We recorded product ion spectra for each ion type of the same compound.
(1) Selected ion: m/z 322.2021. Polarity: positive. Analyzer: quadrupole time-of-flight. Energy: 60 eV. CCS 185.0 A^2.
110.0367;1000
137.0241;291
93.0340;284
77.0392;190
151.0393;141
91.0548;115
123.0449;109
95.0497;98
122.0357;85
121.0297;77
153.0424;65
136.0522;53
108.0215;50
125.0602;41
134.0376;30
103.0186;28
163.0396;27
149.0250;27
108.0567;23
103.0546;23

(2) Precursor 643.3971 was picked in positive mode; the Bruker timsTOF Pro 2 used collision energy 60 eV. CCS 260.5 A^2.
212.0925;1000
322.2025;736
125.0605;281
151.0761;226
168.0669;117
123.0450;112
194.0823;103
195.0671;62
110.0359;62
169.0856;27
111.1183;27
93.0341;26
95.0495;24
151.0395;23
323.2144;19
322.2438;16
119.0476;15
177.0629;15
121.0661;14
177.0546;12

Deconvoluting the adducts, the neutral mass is 321.1948 from 322.2021 as [M+H]+, 321.1949 from 643.3971 as [2M+H]+.
Neutral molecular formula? C18H27NO4. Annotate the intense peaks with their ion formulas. from the [M+H]+ precursor, 151.0393 C8H7O3+; 123.0449 C7H7O2+; 93.0340 C6H5O+; 91.0548 C7H7+; 77.0392 C6H5+. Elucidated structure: C(=O)(NC1CCCCCCC1)c1ccc(OC)c(OCCO)c1.
